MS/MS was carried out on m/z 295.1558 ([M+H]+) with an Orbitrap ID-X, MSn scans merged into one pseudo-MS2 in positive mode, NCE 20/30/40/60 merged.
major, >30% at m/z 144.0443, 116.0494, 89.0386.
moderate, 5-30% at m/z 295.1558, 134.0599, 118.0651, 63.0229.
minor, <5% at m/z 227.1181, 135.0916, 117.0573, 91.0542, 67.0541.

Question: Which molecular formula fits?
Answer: C17H18N4O
Question: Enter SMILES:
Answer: O=C(NC1CC(Cn2cccn2)C1)c1cc2ccccn2c1
